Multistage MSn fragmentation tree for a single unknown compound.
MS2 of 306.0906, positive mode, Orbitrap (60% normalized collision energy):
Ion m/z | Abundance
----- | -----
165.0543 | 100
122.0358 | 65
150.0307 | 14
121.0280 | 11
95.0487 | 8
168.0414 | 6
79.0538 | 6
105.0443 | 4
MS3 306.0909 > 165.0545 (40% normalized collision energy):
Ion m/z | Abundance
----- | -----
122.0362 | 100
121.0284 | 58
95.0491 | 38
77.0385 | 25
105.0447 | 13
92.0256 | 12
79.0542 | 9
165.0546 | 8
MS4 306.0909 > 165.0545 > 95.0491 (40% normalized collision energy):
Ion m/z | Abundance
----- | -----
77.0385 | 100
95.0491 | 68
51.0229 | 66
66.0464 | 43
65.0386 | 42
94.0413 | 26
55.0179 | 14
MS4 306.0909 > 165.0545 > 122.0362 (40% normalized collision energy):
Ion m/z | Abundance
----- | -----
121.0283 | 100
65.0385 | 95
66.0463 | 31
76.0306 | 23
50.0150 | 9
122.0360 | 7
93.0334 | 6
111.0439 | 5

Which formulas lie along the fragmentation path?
C14H16N3O3S+ -(C5H7N3S)-> C9H9O3+ -(C3H2O2)-> C6H7O+
C14H16N3O3S+ -(C5H7N3S)-> C9H9O3+ -(C2H3O)-> C7H6O2+
adduct	[M+H]+
formula	C14H15N3O3S
smiles	COc1cccc(C(=O)Nc2nnc(C3CC3)s2)c1OC
name	N-(5-cyclopropyl-1,3,4-thiadiazol-2-yl)-2,3-dimethoxybenzamide
